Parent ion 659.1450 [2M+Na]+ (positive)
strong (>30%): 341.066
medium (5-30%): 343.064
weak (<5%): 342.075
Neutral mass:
318.0771
Anyone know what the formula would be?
C16H15ClN2O3
Which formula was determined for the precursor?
C32H30Cl2N4NaO6+
Instrument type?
Bruker timsTOF Pro 2
Energy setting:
20 eV
CCS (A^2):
233.6
